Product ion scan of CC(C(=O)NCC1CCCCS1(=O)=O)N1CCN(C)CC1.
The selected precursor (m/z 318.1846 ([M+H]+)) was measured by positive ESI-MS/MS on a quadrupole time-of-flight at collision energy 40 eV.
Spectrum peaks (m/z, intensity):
m/z (Th): 127.124,112.100,98.084,84.082,70.066
relative abundance: 999,34,55,235,112
